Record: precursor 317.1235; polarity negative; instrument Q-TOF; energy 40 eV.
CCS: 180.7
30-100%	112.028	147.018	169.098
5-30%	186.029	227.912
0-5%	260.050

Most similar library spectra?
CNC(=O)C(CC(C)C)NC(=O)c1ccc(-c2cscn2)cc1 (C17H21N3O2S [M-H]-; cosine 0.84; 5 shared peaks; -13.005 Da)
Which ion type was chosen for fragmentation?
[M-H]-
Formula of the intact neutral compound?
C13H17F3N4O2
Note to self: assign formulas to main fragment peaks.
169.098 C8H13N2O2-, 147.018 C5H2F3N2-, 112.028 C4H4N2O2-
Number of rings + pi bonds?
6
So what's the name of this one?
N,4-dimethyl-2-{[2-(trifluoromethyl)pyrimidin-5-yl]formamido}pentanamide
Structure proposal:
CNC(=O)C(CC(C)C)NC(=O)c1cnc(C(F)(F)F)nc1
